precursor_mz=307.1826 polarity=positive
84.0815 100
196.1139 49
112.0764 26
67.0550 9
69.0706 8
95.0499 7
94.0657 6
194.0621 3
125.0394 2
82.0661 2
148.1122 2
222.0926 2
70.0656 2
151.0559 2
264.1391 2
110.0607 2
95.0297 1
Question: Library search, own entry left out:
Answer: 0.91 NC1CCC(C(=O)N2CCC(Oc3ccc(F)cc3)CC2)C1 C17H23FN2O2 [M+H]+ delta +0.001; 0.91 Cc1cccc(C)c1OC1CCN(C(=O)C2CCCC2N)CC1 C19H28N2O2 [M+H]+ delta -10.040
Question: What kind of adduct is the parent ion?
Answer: [M+H]+
Question: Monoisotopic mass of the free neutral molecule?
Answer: 306.1744
Question: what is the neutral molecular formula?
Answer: C17H23FN2O2
Question: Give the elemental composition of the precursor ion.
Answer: C17H24FN2O2+
Question: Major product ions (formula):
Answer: 196.1139 C11H15FNO+; 112.0764 C6H10NO+; 94.0657 C6H8N+; 84.0815 C5H10N+; 69.0706 C5H9+; 67.0550 C5H7+
Question: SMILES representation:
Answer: NC1CCCC1C(=O)N1CCC(Oc2ccc(F)cc2)CC1
Question: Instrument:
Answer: Bruker timsTOF Pro 2
Question: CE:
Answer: 40 eV
Question: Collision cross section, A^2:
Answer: 179.5
